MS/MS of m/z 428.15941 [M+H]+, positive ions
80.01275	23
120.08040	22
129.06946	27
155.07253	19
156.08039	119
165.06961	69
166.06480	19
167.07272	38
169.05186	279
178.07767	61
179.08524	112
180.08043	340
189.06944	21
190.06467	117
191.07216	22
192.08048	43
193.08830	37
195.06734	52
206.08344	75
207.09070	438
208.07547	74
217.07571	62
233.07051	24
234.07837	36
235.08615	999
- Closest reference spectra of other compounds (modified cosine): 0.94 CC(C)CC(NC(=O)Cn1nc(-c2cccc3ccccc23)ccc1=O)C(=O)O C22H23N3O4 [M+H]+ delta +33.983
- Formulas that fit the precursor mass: C16H27ClFN3O7 (-0.1 ppm), C25H21N3O4 (-2.5 ppm), C13H28ClF2N3O8 (-2.7 ppm), C16H23FN7O4P (-2.8 ppm); 89 CHNOPSFCl formulas within 5 ppm
- what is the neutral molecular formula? C25H21N3O4
- Which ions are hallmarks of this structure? 120.08040 = phenylalanine immonium
- What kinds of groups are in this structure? carboxylic acid, amide, benzene ring
- Tentative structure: O=C(Cn1nc(-c2ccc3ccccc3c2)ccc1=O)NC(Cc1ccccc1)C(=O)O
- MS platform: Orbitrap ID-X
- Collision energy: NCE 60
